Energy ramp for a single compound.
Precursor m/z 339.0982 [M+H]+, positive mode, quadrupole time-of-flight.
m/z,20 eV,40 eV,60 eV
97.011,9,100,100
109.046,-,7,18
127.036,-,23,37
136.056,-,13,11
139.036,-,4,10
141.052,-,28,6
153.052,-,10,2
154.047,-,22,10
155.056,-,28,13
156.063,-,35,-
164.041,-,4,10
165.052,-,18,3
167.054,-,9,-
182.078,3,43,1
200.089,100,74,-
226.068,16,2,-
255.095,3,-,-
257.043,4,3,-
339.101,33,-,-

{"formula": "C16H16F2N2O2S", "smiles": "O=C(NCc1ccsc1)N1CCOC(c2ccc(F)c(F)c2)C1"}
